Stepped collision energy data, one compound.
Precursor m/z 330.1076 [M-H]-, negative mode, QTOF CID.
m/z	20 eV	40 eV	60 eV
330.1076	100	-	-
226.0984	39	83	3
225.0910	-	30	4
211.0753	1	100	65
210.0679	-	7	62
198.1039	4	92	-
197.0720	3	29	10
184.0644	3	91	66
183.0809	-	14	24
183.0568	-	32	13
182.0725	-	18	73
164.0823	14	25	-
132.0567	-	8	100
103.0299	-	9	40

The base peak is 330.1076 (C14H15F3N3O3-) when the collision energy is low and 132.0567 (C7H6N3-) when it is high.
formula	C14H16F3N3O3
smiles	CN(C)c1ccc(C(=O)N2CC(C(=O)O)C(C(F)(F)F)C2)cn1
